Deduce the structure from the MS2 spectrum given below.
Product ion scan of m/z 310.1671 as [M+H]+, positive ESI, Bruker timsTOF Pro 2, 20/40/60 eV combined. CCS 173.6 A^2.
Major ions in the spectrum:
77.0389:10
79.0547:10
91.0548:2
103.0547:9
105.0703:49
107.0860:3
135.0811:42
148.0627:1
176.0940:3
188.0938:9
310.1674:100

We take [M+H]+, so the intact neutral weighs 310.1671 - 1.0073 = 309.1598 Da.
We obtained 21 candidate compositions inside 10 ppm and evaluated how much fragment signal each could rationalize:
C14H20FN5O2 -0.9 ppm, 100%
C15H24N3O2P -2.6 ppm, 90%
C17H19N5O +2.8 ppm, 100%
C16H23NO5 +7.1 ppm, 90%
C14H23N5OS -8.1 ppm, 100%
Candidate C17H19N5O preferred (+2.8 ppm, RDBE 11); candidates such as C14H20FN5O2 achieve the same coverage only with more heteroatom kinds.
Explaining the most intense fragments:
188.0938 C9H10N5+, loss of C8H10O
176.0940 C8H10N5+, loss of C9H10O
135.0811 C9H11O+, loss of C8H9N5
105.0703 C8H9+, loss of C9H11N5O
103.0547 C8H7+, loss of C9H13N5O
79.0547 C6H7+, loss of C11H13N5O
77.0389 C6H5+, loss of C11H15N5O; phenyl
Annotation: COc1cccc(CNc2ncnc3c2ncn3C2CC2)c1C, C17H19N5O
